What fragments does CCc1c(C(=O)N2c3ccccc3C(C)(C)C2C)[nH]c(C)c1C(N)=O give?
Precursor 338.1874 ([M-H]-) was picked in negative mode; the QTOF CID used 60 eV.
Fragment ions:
108.0820 511 C7H10N-
130.0657 511 C9H8N-
134.0612 701 C8H8NO-
142.0664 342 C10H8N-
143.0735 338 C10H9N-
144.0816 371 C10H10N-
158.0973 522 C11H12N-
160.1132 999 C11H14N-
CCS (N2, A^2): 187.4
